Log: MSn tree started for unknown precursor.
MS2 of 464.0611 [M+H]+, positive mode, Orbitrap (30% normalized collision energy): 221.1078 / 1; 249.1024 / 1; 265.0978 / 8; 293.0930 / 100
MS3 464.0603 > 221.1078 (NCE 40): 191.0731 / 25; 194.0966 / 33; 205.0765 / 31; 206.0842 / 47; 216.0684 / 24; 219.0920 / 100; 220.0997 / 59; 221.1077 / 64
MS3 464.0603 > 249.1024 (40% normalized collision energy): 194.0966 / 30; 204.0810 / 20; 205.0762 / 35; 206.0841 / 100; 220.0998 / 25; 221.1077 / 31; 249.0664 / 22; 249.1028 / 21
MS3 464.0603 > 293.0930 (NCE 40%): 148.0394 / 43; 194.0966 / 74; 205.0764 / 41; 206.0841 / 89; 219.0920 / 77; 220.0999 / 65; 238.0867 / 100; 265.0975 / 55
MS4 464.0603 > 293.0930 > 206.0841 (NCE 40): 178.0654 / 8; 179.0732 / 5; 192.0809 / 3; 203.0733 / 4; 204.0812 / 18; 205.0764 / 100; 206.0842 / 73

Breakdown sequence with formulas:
C23H19BrN3O3+ -(C8H6BrNO3)-> C15H13N2+
C23H19BrN3O3+ -(C7H6BrNO2)-> C16H13N2O+
C23H19BrN3O3+ -(C6H6BrN)-> C17H13N2O3+ -(C3H3O3)-> C14H10N2+
Formula	C23H18BrN3O3
Smiles	Cc1cc(C=C(C#N)C(=O)Nc2cccc(Br)c2)c(C)n1-c1ccc(C(=O)O)cc1
